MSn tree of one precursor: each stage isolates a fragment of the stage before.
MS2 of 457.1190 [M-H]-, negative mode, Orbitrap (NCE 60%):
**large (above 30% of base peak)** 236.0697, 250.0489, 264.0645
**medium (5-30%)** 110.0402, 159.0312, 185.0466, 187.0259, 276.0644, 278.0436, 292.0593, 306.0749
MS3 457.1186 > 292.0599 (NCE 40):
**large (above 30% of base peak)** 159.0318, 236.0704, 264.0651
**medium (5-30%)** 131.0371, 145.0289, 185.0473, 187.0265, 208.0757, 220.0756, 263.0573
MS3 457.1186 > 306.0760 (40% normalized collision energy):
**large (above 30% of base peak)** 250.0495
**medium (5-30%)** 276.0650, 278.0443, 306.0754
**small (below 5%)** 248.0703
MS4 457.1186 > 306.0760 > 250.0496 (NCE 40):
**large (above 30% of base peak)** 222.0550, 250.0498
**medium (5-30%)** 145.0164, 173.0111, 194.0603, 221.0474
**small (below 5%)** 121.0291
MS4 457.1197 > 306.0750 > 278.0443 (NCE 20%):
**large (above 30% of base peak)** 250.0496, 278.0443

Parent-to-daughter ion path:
C26H18FN2O5- -(C9H8FNO)-> C17H10NO4-
C26H18FN2O5- -(C8H6FNO)-> C18H12NO4- -(C3H4O)-> C15H8NO3-
C26H18FN2O5- -(C8H6FNO)-> C18H12NO4- -(C2H4)-> C16H8NO4-
1. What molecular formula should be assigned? C26H19FN2O5
2. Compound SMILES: O=C(Cn1cc(C(=O)c2ccccc2)c(=O)c2cc3c(cc21)OCCO3)Nc1ccc(F)cc1
